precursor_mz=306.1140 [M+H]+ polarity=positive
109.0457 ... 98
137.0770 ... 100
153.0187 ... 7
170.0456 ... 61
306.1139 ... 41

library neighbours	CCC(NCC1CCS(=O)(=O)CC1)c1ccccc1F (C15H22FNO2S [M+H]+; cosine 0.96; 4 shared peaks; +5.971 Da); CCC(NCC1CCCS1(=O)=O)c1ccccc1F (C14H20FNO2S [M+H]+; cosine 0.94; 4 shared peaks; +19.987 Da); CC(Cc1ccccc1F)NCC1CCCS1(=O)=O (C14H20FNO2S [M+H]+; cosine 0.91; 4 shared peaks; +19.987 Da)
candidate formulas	C16H16FNO4 (+1.3 ppm), C9H22ClFN3O3P (-1.3 ppm), C19H15NO3 (+5.0 ppm); 44 CHNOPSFCl formulas within 10 ppm
formula	C16H16FNO4
precursor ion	C16H17FNO4+
smiles	COC(=O)c1coc(C(=O)NC(C)Cc2ccc(F)cc2)c1
instrument	Bruker timsTOF Pro 2
collision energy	20 eV
ccs	170.3
